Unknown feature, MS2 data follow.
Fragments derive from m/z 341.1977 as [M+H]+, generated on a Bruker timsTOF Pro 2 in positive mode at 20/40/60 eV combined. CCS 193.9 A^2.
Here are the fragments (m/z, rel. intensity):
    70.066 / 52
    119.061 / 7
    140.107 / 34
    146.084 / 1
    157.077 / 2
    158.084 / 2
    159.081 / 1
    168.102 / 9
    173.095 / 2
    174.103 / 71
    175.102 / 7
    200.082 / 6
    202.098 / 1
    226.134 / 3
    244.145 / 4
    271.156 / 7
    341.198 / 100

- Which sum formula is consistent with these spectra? C19H24N4O2
- Suggested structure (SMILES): CCCC(=O)N1CCCC1C(=O)Nc1ccc(-c2ncc(C)[nH]2)cc1
